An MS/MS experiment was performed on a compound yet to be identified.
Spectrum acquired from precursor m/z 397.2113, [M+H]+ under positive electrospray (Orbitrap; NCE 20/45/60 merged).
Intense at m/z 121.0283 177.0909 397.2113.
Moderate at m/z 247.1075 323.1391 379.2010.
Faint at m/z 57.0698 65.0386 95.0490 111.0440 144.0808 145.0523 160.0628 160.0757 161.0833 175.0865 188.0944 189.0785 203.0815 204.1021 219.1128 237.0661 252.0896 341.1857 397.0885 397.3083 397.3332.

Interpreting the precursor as [M+H]+ gives M = 397.2113 - 1.0073, i.e. 396.2040 Da.
Searched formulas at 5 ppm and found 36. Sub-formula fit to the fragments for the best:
C18H29ClN6O2 -0.1 ppm, 100%
C17H29N6O3P +0.4 ppm, 100%
C16H25FN8O3 +1.7 ppm, 100%
C23H28N2O4 -2.2 ppm, 100%
C16H28N8O2S -4.0 ppm, 100%
Coverage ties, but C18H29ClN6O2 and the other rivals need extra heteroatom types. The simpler C23H28N2O4 is right (-2.2 ppm; RDBE 11).
Explaining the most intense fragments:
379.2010 C23H27N2O3+, loss of water (H2O)
323.1391 C19H19N2O3+, loss of C4H10O
247.1075 C13H15N2O3+, loss of C10H14O
177.0909 C11H13O2+, loss of C12H16N2O2
160.0757 C10H10NO+, loss of C13H19NO3
121.0283 C7H5O2+, loss of C16H24N2O2
Conclusion: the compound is CCCCOc1ccc(C(=O)Nc2ccc(OC)c(N3CCCCC3=O)c2)cc1, formula C23H28N2O4.
